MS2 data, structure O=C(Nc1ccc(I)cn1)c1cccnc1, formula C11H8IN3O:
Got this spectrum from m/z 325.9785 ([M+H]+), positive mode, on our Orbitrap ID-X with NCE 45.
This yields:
strong (>30%): 80.0493
medium (5-30%): 246.9363 221.9412 199.0739 198.0660 106.0285 96.0442 78.0336
